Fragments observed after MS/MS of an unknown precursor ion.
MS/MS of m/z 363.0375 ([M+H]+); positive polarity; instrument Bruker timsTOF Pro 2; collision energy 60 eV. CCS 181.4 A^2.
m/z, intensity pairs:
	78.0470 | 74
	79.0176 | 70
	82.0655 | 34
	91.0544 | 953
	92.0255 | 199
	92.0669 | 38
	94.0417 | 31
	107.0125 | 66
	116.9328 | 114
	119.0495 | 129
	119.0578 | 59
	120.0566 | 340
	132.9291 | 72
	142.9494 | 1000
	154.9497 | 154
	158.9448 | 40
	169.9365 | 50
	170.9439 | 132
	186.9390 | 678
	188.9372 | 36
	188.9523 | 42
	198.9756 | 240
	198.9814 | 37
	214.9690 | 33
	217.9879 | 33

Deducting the [M+H]+ adduct from the precursor gives 363.0375 - 1.0073 = 362.0302 Da.
The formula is C13H19BrN2O3S (+0.7 ppm, RDBE 5).
Peak-by-peak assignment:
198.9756 C8H8BrO+, loss of C5H12N2O2S
170.9439 C6H4BrO+, loss of C7H16N2O2S
154.9497 C6H4Br+, loss of C7H16N2O3S
142.9494 C5H4Br+, loss of C8H16N2O3S
120.0566 C8H8O+, loss of C5H12BrN2O2S
119.0495 C8H7O+, loss of C5H13BrN2O2S
91.0544 C7H7+, loss of C6H13BrN2O3S
Fragment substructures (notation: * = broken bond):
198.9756 *c1ccc(OCC)c(Br)c1
170.9439 *Oc1ccc(*)cc1Br
154.9497 *c1ccc(*)c(Br)c1
120.0566 *c1ccc(OCC)c(*)c1
Everything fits 1-(3-bromo-4-ethoxybenzenesulfonyl)piperidin-4-amine, C13H19BrN2O3S, SMILES CCOc1ccc(S(=O)(=O)N2CCC(N)CC2)cc1Br.
Isomers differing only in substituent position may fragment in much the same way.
